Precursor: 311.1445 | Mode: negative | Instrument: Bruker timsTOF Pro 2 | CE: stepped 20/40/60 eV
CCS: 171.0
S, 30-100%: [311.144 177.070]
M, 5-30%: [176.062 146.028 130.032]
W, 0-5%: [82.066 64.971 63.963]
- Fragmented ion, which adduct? [M-H]-
- Neutral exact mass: 312.1508
- State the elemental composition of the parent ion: C15H23N2O3S-
- Main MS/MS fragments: 177.070 C6H13N2O2S-, 176.062 C6H12N2O2S-, 146.028 C5H8NO2S-
- The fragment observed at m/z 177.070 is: C6H13N2O2S-
- What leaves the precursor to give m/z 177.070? C9H10O
- Empirical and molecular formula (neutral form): C15H24N2O3S
- How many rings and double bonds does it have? 5
- Groups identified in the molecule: methoxy; primary amine; sulfonamide; benzene ring
- What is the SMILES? COCc1ccccc1CS(=O)(=O)NC1(CN)CCCC1
